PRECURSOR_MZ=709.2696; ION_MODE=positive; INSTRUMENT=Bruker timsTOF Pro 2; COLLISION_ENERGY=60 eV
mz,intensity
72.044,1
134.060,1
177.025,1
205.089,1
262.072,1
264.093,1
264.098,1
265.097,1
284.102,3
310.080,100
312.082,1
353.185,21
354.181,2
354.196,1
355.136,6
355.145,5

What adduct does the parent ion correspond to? [2M+H]+. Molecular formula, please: C16H17F3N4O2. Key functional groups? amide; benzene ring; pyrazole; trifluoromethyl. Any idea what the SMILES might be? CCNC(=O)c1ccc(C)c(NC(=O)c2ccnn2CC(F)(F)F)c1.
